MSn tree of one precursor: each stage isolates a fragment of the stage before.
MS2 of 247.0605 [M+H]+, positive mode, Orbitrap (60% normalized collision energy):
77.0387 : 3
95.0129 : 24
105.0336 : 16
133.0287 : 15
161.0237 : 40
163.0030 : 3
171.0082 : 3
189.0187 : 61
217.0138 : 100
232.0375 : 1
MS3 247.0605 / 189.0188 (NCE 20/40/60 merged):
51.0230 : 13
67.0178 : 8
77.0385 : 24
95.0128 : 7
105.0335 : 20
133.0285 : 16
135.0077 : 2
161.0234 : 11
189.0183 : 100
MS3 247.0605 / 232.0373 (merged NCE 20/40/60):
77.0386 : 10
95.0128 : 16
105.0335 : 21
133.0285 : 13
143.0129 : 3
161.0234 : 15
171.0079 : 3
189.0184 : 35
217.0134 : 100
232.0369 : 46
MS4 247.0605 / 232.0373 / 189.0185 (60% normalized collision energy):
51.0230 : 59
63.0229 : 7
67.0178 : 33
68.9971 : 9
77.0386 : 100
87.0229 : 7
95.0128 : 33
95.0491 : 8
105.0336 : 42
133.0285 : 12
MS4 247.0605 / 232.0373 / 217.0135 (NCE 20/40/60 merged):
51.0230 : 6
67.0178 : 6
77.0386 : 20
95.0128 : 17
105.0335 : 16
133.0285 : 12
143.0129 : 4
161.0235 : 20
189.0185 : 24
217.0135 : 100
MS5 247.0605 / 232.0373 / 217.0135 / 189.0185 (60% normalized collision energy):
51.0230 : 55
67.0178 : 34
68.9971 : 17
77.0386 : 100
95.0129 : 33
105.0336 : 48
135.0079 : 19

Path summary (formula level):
C13H11O5+, minus C3H6O gives C10H5O4+
C13H11O5+, minus CH3 gives C12H8O5+, minus C2H3O gives C10H5O4+
C13H11O5+, minus CH3 gives C12H8O5+, minus CH3 gives C11H5O5+, minus CO gives C10H5O4+
FORMULA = C13H10O5
CLASS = Phenylpropanoids and polyketides > Coumarins and derivatives > Furanocoumarins
NP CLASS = Shikimates and Phenylpropanoids > Coumarins > Furocoumarins
SMILES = COc1c2ccoc2c(OC)c2oc(=O)ccc12
NAME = Isopimpinellin
REPORTED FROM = Apium graveolens, Toddalia asiatica, Ruta graveolens, among others
